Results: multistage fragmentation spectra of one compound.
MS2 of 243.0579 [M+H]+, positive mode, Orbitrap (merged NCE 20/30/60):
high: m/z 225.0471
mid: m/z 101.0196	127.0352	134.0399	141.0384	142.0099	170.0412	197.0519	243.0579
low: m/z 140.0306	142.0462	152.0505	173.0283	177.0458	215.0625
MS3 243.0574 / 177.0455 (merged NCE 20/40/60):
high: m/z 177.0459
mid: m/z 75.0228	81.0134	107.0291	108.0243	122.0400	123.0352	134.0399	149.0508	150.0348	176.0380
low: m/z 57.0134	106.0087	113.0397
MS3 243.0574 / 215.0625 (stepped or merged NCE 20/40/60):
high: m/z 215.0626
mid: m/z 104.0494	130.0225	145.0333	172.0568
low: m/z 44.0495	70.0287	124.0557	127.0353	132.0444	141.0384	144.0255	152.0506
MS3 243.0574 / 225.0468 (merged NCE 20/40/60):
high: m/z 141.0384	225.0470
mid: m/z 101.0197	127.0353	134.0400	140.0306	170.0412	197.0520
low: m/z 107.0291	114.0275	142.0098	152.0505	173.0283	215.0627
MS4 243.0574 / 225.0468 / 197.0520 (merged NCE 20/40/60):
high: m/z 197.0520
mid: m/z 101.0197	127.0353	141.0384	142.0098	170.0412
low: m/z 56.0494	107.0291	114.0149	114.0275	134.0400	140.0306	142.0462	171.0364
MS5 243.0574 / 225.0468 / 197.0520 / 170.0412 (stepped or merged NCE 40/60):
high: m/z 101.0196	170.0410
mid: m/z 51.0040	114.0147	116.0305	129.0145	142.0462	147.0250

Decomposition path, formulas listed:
C10H9F2N2O3+, minus CH3FO2 gives C9H6FN2O+
C10H9F2N2O3+, minus CO gives C9H9F2N2O2+
C10H9F2N2O3+, minus H2O gives C10H7F2N2O2+, minus CO gives C9H7F2N2O+, minus CHN gives C8H6F2NO+
{"formula": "C10H8F2N2O3", "smiles": "N1(c2cc(C(=O)O)c(F)cc2F)CCNC1=O"}
